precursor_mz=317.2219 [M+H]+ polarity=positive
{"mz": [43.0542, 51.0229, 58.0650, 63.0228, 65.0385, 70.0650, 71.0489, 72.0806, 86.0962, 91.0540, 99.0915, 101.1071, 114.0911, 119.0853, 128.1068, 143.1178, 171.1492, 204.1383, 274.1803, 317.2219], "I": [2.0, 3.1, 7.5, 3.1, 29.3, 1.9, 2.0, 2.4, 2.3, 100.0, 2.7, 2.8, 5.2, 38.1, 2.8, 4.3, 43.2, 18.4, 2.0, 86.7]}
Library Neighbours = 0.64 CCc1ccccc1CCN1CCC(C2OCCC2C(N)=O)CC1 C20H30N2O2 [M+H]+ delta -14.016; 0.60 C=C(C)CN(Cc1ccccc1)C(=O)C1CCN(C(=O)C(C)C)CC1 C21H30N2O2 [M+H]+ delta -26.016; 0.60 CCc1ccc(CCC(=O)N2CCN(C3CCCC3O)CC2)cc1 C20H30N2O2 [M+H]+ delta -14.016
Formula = C19H28N2O2
Fragments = 204.1383 C13H18NO+, 171.1492 C9H19N2O+, 119.0853 C9H11+, 91.0540 C7H7+, 65.0385 C5H5+
Diagnostic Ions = 91.0540 = benzyl/tropylium
Groups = amide; tertiary amine; benzene ring
Smiles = CCC(C(=O)N1CCCN(C2CCOC2)CC1)c1ccccc1
Instrument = Orbitrap ID-X, MSn scans merged into one pseudo-MS2
Collision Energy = merged NCE 20/40/45/60
